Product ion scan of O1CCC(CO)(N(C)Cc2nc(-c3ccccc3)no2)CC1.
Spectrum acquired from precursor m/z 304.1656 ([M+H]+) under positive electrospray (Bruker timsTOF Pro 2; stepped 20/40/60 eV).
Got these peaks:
[77.039,11]
[97.065,26]
[115.076,8]
[119.062,24]
[147.056,29]
[158.118,100]
[190.098,57]
[304.166,6]
